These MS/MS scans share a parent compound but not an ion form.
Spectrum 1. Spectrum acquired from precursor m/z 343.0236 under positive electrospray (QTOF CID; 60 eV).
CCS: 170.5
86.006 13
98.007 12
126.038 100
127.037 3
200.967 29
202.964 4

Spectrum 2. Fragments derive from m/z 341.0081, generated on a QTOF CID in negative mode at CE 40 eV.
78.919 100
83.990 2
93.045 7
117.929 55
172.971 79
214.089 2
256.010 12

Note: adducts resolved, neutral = 342.0163 from 343.0236 as [M+H]+, 342.0154 from 341.0081 as [M-H]-.
Which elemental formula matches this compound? C12H15BrN4OS. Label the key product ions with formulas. from the [M-H]- precursor, 256.010 C9H11BrN3O-; 172.971 C5H6BrN2-; 93.045 C5H5N2-; 78.919 Br-. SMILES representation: CCc1n[nH]c(C(=O)NC(C)(C)c2nccs2)c1Br. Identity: 4-bromo-3-ethyl-N-[2-(1,3-thiazol-2-yl)propan-2-yl]-1H-pyrazole-5-carboxamide.
